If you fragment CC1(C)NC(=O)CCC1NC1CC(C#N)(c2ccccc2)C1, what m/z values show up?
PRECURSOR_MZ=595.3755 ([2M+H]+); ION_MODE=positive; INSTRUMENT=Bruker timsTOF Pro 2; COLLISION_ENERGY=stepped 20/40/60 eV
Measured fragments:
mass_to_charge:126.092 | intensity:0.23 | id:C7H12NO+; mass_to_charge:129.070 | intensity:0.07 | id:C10H9+; mass_to_charge:152.109 | intensity:0.02 | id:C9H14NO+; mass_to_charge:156.081 | intensity:0.04 | id:C11H10N+; mass_to_charge:173.109 | intensity:0.05 | id:C11H13N2+; mass_to_charge:281.164 | intensity:0.70; mass_to_charge:298.192 | intensity:1.00 | id:C18H24N3O+
Ion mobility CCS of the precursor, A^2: 243.6
